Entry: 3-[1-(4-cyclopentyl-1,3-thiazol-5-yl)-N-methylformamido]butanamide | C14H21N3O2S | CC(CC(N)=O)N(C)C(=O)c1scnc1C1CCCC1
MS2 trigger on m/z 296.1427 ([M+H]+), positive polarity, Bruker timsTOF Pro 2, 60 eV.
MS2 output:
tall [>30%]: m/z 91.0543, 98.0061 [C4H4NS+], 118.0654, 135.0270 [C8H7S+], 162.0377 [C9H8NS+]
medium [5-30%]: m/z 77.0387, 97.0108, 102.0465, 112.0217 [C5H6NS+], 119.0496, 125.0420, 126.0016 [C5H4NOS+], 130.0654, 134.0184 [C8H6S+], 136.0233 [C7H6NS+], 154.0688 [C8H12NS+]
CCS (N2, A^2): 167.0
